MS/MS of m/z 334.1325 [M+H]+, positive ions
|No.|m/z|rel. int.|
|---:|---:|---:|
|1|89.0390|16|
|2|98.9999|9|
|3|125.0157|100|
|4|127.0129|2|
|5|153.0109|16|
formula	C17H20ClN3O2
diagnostic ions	125.0157 = chlorobenzyl
smiles	c1(C(=O)N2CCCC(Cc3noc(C)n3)C2)cccc(Cl)c1C
instrument	Bruker timsTOF Pro 2
collision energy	60 eV
ccs	176.4
